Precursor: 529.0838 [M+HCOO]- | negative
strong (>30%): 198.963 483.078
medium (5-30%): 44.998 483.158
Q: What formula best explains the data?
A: C20H19F3N4O3S2
Q: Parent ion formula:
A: C21H20F3N4O5S2-
Q: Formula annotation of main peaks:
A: 483.078 C20H18F3N4O3S2-
Q: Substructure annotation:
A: amide, sulfonamide, benzene ring, piperidine, trifluoromethyl
Q: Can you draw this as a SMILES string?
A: O=C(NCc1cccc(C(F)(F)F)c1)C1CCN(S(=O)(=O)c2cccc3nsnc23)CC1
Q: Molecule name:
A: 1-(2,1,3-benzothiadiazol-4-ylsulfonyl)-N-[3-(trifluoromethyl)benzyl]-4-piperidinecarboxamide
Q: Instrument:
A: Orbitrap ID-X
Q: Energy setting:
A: NCE 15%
